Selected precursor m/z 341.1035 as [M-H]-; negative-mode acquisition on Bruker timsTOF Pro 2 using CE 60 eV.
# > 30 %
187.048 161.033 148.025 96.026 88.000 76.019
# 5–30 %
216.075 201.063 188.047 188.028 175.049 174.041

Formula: C15H14F4N4O
Smiles: O=C(c1ccncc1F)N1CCCC(c2ncc(C(F)(F)F)[nH]2)C1
